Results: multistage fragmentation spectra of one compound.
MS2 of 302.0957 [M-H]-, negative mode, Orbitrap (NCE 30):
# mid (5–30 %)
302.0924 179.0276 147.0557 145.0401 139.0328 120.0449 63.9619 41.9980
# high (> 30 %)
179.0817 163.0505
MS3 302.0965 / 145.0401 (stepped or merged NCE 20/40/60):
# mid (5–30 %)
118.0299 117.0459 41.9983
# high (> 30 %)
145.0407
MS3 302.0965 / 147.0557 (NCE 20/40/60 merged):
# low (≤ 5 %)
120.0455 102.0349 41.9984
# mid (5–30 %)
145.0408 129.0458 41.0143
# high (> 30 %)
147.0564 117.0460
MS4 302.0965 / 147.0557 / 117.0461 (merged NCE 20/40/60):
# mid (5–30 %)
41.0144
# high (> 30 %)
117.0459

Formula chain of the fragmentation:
C15H16N3O2S-, minus C7H11NOS gives C8H5N2O-
C15H16N3O2S-, minus C7H9NOS gives C8H7N2O-, minus CH2O gives C7H5N2-
Question: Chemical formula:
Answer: C15H17N3O2S
Question: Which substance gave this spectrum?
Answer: 2-(2-methoxyanilino)-N'-[(3-methylthien-2-yl)methylene]acetohydrazide
Question: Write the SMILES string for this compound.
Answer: COc1ccccc1NCC(=O)NN=Cc1sccc1C
